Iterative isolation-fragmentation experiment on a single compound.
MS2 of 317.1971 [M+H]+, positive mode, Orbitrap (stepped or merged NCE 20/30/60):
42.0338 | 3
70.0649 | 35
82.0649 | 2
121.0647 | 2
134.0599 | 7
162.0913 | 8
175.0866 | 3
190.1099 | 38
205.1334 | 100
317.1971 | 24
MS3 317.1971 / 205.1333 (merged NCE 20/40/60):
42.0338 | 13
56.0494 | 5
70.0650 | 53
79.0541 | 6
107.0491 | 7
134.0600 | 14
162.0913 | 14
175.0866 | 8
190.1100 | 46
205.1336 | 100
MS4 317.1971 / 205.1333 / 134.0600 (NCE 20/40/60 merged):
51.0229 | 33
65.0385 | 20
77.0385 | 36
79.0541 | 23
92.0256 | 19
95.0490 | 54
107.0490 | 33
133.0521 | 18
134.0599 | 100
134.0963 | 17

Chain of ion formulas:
C17H25N4O2+, minus C5H8N2O gives C12H17N2O+, minus C4H9N gives C8H8NO+
- Write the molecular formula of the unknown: C17H24N4O2
- What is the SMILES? COc1ccccc1N1CCN(Cc2nc(C(C)C)no2)CC1
